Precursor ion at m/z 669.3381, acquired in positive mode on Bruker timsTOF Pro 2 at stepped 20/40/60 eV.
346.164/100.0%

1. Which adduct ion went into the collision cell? [2M+Na]+
2. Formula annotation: C18H21N5O
3. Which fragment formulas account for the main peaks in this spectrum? 346.164 C18H21N5NaO+
